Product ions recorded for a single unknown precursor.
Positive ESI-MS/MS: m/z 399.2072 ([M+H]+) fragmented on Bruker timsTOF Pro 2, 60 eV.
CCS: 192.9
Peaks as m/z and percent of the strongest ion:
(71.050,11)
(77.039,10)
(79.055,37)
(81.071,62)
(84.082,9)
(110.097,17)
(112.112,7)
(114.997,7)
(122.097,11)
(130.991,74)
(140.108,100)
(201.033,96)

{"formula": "C18H30N4O4S", "smiles": "CN(C)CC1COC2(CCCC2)CN1S(=O)(=O)c1cnn(C2CCOC2)c1"}
